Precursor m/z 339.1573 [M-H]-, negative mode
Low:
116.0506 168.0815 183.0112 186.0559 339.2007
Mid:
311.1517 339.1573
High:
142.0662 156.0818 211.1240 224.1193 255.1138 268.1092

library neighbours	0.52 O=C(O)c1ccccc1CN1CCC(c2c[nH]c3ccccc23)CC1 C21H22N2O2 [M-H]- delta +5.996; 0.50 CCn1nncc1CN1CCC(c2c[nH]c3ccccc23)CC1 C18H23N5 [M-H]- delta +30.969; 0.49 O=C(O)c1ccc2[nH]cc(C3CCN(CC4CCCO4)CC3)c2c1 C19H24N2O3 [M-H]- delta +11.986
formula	C17H20N6O2
groups	carboxylic acid, tertiary amine, benzene ring, indole, piperidine
smiles	c1(C(=O)O)ccc2[nH]cc(C3CCN(Cc4nnn(C)n4)CC3)c2c1
instrument	Orbitrap ID-X, MSn scans merged into one pseudo-MS2
collision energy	merged NCE 20/30/40/60
